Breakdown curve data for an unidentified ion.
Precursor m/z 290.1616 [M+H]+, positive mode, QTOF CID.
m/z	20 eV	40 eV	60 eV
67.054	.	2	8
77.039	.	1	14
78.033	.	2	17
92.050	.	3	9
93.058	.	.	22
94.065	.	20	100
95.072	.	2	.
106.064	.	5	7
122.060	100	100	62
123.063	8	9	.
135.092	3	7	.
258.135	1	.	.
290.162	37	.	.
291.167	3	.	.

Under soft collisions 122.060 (C7H8NO+) leads; under hard collisions 94.065 (C6H8N+) leads.
Peak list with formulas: 122.060 C7H8NO+, 94.065 C6H8N+, 93.058 C6H7N+, 78.033 C5H4N+, 77.039 C6H5+. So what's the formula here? C14H19N5O2. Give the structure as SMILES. COc1ccc(CN2CCOC(c3nncn3C)C2)cn1.
